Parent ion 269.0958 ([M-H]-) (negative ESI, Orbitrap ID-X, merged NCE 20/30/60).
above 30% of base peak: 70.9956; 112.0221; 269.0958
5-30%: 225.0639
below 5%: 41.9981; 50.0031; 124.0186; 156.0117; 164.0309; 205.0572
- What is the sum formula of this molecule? C12H18N2O3S
- Which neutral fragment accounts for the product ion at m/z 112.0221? C7H11NO3
- Suggested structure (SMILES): Cc1nc(C)c(C(=O)NC(C)(C(=O)O)C(C)C)s1
